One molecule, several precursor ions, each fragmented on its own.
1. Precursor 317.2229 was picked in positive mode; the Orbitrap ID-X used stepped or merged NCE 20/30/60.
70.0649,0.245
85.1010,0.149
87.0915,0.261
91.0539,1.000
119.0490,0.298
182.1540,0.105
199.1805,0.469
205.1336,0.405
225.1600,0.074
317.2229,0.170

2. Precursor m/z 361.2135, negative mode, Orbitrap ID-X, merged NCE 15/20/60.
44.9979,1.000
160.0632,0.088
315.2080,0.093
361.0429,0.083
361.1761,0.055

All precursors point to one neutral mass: 316.2156 from 317.2229 as [M+H]+; 316.2153 from 361.2135 as [M+HCOO]-.
FORMULA: C19H28N2O2
FRAGMENTS: from the [M+HCOO]- precursor, 315.2080 C19H27N2O2-
SMILES: CC(C)CC(C)C(=O)NC1CCN(C(=O)C2C=CC=CC=C2)C1
NAME: N-[(3S)-1-(cyclohepta-2,4,6-triene-1-carbonyl)pyrrolidin-3-yl]-2,4-dimethylpentanamide
